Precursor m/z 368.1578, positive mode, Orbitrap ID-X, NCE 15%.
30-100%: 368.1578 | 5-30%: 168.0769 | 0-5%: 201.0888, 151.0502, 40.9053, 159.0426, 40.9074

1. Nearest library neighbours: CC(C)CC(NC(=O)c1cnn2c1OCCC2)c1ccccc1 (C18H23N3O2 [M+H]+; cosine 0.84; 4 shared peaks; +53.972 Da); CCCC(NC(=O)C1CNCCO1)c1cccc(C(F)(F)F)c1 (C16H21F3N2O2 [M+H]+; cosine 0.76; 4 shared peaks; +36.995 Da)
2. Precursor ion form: [M+H]+
3. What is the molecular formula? C18H20F3N3O2
4. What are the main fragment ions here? 168.0769 C7H10N3O2+
5. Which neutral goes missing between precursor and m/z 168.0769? C11H11F3
6. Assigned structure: CC(C)C(NC(=O)c1cnn2c1OCCC2)c1cccc(C(F)(F)F)c1
7. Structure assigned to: N-{2-methyl-1-[3-(trifluoromethyl)phenyl]propyl}-5H,6H,7H-pyrazolo[3,2-b][1,3]oxazine-3-carboxamide
